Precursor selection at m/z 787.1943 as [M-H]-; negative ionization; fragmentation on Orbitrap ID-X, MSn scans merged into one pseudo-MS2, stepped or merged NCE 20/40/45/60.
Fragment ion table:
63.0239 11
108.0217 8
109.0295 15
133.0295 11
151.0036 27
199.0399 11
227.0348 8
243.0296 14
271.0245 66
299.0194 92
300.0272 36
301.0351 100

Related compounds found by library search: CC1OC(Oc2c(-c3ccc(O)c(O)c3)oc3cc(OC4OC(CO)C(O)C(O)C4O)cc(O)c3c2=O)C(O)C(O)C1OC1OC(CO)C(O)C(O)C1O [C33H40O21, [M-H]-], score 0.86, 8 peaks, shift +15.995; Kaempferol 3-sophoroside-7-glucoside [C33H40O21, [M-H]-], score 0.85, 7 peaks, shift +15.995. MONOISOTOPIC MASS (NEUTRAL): 788.2011. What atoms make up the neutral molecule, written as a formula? C33H40O22. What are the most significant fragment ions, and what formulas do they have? 301.0351 C15H9O7-; 299.0194 C15H7O7-; 271.0245 C14H7O6-. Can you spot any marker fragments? 151.0036 = flavonoid A-ring RDA ion (1,3A-). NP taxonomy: Shikimates and Phenylpropanoids > Flavonoids. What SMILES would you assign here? O=c1c(OC2OC(CO)C(O)C(O)C2O)c(-c2ccc(O)c(O)c2)oc2cc(OC3OC(COC4OC(CO)C(O)C(O)C4O)C(O)C(O)C3O)cc(O)c12. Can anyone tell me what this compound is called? Quercetin 3-O-beta-D-glucose-7-O-beta-D-gentiobioside. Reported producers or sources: Gleditsia triacanthos.
